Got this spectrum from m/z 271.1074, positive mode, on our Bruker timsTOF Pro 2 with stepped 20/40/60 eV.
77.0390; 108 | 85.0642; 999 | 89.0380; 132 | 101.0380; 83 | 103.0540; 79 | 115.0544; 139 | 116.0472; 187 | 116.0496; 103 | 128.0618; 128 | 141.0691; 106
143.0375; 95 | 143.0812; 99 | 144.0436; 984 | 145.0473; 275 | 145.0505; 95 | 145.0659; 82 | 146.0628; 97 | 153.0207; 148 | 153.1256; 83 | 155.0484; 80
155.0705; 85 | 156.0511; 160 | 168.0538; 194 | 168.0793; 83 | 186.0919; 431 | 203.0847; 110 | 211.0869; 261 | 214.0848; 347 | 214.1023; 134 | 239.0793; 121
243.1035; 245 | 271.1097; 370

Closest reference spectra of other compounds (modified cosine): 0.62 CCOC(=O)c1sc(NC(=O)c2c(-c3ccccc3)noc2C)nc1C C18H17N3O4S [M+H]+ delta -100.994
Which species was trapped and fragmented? [M+H]+
What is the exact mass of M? 270.1004
Formula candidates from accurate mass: C13H16F2N2S (-0.4 ppm), C15H14N2O3 (-1.2 ppm), C7H18N4O5S (+1.2 ppm), C15H17ClF2 (+5.3 ppm), C13H13F3N2O (+7.9 ppm); 28 CHNOPSFCl formulas within 10 ppm
Which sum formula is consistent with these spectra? C15H14N2O3
Interpreted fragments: 239.0793 C14H11N2O2+, 211.0869 C13H11N2O+, 89.0380 C7H5+, 85.0642 C5H9O+, 77.0390 C6H5+
Which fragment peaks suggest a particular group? 77.0390 = phenyl
Elucidated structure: COC1(c2nc(-c3cc4ccccc4o3)no2)CCC1
